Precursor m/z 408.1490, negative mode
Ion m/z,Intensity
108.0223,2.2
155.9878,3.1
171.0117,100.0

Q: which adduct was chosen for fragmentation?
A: [M+HCOO]-
Q: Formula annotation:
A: C19H25NO4S
Q: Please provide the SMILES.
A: CS(=O)(=O)c1ccc(OCC(=O)NC23CC4CC(CC(C4)C2)C3)cc1
Q: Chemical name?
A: N-(adamantan-1-yl)-2-(4-methanesulfonylphenoxy)acetamide
Q: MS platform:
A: Bruker timsTOF Pro 2
Q: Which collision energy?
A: 40 eV
Q: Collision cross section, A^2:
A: 201.2
